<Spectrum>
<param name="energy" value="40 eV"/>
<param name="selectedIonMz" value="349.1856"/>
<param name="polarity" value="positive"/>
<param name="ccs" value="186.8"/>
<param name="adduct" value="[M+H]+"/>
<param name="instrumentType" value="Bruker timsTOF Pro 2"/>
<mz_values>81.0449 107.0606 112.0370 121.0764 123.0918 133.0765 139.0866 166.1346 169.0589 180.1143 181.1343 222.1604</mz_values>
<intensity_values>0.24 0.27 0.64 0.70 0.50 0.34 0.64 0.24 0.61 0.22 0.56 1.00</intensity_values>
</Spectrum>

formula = C15H23F3N4O2
groups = amide, alcohol, tertiary amine, pyrrolidine, pyrazole, trifluoromethyl
smiles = CC(C)n1cc(C2CN(CC(=O)NCC(F)(F)F)CC2CO)cn1
